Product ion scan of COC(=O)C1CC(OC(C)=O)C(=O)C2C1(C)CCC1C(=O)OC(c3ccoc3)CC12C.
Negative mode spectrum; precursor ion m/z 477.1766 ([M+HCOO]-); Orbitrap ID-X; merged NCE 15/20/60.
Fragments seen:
(44.9976,100) CHO2-
(59.0132,26) C2H3O2-
(389.1596,15) C21H25O7-
(431.1703,53) C23H27O8-
